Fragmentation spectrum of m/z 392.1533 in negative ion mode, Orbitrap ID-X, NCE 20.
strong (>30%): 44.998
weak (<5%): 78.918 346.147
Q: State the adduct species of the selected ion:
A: [M+HCOO]-
Q: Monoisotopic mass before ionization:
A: 347.1555
Q: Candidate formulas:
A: C19H25NO3S (-1.2 ppm), C14H26ClN5OS (+1.3 ppm), C12H19F6N5 (+1.8 ppm); 25 CHNOPSFCl formulas within 5 ppm
Q: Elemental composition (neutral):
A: C19H25NO3S
Q: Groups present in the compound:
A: amide; alcohol; methoxy; benzene ring; thiophene
Q: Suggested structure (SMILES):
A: COc1ccc(CCC(=O)NCCC(CCO)c2cccs2)cc1
